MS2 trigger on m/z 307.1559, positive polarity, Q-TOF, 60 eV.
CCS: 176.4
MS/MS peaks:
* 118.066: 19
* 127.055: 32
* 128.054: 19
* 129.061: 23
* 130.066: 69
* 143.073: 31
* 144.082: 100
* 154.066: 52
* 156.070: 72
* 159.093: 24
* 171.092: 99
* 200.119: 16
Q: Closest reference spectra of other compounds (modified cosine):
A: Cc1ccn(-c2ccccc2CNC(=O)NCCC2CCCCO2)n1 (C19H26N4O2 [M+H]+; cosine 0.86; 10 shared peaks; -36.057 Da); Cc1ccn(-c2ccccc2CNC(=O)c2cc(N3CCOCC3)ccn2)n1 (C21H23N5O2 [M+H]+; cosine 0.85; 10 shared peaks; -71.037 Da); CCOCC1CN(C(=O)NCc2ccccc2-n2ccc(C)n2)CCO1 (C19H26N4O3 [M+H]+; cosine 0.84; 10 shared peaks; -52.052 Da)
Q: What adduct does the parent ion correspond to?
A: [M+H]+
Q: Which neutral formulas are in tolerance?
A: C10H20ClFN8 (+0.9 ppm), C18H18N4O (+1.8 ppm), C8H19FN10S (-4.1 ppm), C10H22F4N4S (-4.9 ppm), C13H24FN2O3P (-7.3 ppm); 28 CHNOPSFCl formulas within 10 ppm
Q: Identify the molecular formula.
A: C18H18N4O
Q: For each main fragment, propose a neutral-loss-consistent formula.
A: 200.119 C12H14N3+, 171.092 C11H11N2+, 159.093 C10H11N2+, 156.070 C10H8N2+, 154.066 C11H8N+
Q: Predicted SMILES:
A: Cc1cc[nH]c1C(=O)N1CCc2c(cnn2-c2ccccc2)C1
